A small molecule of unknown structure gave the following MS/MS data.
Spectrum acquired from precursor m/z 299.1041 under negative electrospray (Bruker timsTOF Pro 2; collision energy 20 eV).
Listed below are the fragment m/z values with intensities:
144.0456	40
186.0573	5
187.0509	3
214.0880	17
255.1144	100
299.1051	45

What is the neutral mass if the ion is [M-H]-? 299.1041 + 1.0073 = 300.1114 Da.
There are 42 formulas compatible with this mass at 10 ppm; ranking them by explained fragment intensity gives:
C9H16N8O2S -1.1 ppm, 100%
C16H16N2O4 +1.2 ppm, 100%
C8H20N4O6S +3.4 ppm, 100%
C10H17N6O3P +4.7 ppm, 100%
Coverage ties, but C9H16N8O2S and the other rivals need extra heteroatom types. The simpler C16H16N2O4 is right (+1.2 ppm; RDBE 10).
Diagnostic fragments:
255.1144 C15H15N2O2-, loss of carbon dioxide (CO2)
214.0880 C13H12NO2-, loss of C3H3NO2
186.0573 C11H8NO2-, loss of C5H7NO2
144.0456 C9H6NO-, loss of C7H9NO3
Possible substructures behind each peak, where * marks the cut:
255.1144 *C(C)(NC(=O)c1ccc(-c2cnco2)cc1)C1CC1
214.0880 *C(=O)C(C)(NC(=O)c1ccc(*)cc1)C1CC1
144.0456 *c1ccc(-c2cnco2)cc1
Formula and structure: C16H16N2O4; CC(NC(=O)c1ccc(-c2cnco2)cc1)(C(=O)O)C1CC1
